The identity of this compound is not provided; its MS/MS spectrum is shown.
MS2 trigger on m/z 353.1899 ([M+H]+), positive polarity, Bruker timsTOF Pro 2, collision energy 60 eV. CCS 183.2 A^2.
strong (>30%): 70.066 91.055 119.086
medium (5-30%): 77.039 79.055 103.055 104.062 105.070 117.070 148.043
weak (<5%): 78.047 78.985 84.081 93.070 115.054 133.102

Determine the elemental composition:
C18H28N2O3S
Which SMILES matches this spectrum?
CCc1ccc(C(C)(C)CNC(=O)C2CCCN2S(C)(=O)=O)cc1
